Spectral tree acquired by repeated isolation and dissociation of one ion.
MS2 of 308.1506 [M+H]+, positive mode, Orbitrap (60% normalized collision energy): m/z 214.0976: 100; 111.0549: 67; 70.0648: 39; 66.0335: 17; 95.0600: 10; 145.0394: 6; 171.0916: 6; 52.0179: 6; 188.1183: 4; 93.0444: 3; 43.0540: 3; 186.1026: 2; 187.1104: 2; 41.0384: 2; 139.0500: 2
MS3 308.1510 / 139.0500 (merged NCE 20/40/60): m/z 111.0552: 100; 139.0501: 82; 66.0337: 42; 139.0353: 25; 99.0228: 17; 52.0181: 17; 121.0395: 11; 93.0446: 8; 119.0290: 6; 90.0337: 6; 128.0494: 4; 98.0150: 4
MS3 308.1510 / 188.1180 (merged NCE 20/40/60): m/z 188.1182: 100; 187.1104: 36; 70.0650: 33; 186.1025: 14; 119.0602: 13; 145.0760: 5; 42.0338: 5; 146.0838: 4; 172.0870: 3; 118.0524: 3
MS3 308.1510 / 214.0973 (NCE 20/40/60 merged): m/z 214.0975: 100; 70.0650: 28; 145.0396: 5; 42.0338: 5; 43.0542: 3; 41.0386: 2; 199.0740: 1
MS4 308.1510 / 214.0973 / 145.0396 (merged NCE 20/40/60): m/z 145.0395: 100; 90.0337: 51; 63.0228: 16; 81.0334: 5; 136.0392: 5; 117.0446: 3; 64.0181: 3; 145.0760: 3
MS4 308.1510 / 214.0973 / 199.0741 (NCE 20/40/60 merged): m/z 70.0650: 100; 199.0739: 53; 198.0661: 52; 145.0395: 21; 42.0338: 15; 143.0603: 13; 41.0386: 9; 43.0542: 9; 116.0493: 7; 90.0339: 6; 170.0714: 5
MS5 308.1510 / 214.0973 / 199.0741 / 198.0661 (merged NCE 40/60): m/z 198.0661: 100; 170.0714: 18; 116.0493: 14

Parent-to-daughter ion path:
C17H18N5O+, minus C6H4N2O gives C11H14N3+
C17H18N5O+, minus C5H6N2 gives C12H12N3O+, minus CH3 gives C11H9N3O+, minus H gives C11H8N3O+
1. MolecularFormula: C17H17N5O
2. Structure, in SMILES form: c1ccc(-c2nc(C)c(C)[nH]2)cc1NC(=O)c1cnc(C)cn1
